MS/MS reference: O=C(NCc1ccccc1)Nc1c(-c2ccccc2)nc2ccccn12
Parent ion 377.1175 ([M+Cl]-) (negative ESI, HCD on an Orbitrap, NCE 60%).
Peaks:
No.,M/Z,Int.
1,208.087,0.44
2,167.143,0.19
3,147.008,0.26
4,121.029,1.00
